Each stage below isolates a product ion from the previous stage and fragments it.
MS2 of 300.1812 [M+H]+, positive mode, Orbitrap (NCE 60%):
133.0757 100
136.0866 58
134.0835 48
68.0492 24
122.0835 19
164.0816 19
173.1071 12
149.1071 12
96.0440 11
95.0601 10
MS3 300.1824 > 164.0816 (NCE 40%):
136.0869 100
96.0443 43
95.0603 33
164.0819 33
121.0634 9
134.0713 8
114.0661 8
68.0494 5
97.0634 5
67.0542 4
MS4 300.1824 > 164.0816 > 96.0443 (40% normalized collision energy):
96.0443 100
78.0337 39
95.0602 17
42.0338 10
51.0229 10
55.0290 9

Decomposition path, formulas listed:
C16H22N5O+ -(C8H12N2)-> C8H10N3O+ -(C3H4N2)-> C5H6NO+
FORMULA	C16H21N5O
SMILES	CN(C)c1ccccc1NC(=O)C1CCc2nc(C)nn2C1
